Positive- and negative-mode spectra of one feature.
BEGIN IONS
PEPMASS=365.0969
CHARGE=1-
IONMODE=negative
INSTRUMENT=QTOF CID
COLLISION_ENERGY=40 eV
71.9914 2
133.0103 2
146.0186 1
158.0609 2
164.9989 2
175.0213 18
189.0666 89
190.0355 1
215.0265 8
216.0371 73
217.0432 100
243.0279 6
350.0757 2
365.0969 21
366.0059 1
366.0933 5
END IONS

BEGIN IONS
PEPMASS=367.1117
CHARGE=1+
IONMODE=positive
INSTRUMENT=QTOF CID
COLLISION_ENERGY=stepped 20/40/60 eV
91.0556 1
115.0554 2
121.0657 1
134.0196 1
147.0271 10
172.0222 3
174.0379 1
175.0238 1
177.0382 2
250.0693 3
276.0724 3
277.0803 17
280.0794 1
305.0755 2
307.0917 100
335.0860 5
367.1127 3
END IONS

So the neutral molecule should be 366.1042 from 365.0969 as [M-H]-; 366.1044 from 367.1117 as [M+H]+.
{"formula": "C20H18N2O3S", "fragments": "from the [M-H]- precursor, 217.0432 C11H9N2OS-; 216.0371 C11H8N2OS-", "smiles": "COC(C(=O)Nc1nc(-c2ccc3c(c2)COC3)cs1)c1ccccc1"}
